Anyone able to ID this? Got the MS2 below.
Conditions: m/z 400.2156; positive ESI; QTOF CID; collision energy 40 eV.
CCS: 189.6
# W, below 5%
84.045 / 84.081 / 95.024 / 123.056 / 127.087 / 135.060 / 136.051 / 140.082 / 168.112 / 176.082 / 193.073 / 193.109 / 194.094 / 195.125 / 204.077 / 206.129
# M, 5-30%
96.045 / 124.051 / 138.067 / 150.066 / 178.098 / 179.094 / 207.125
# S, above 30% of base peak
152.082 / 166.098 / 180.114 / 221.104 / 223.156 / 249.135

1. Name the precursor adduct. [M+H]+
2. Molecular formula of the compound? C21H26FN5O2
3. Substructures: aniline nitrogen, urea, benzene ring, pyrimidine, aryl fluoride
4. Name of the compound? 4-(4-ethoxypyrimidin-2-yl)-N-[(1R,2S)-2-(3-fluorophenyl)cyclopropyl]-1,4-diazepane-1-carboxamide
5. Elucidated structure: c1(C2CC2NC(=O)N2CCCN(c3nccc(OCC)n3)CC2)cccc(F)c1
